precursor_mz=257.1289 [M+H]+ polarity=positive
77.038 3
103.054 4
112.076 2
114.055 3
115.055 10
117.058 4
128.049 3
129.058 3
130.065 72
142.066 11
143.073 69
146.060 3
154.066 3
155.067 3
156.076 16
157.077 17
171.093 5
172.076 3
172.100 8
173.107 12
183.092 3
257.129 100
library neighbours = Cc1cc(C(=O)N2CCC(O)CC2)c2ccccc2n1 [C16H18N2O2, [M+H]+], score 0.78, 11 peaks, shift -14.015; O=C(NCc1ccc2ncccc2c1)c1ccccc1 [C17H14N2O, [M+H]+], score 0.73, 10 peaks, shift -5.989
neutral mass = 256.1212
formula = C15H16N2O2
smiles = CN(Cc1ccnc2ccccc12)C(=O)C1(O)CC1
instrument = Bruker timsTOF Pro 2
collision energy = 20/40/60 eV combined
ccs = 158.9
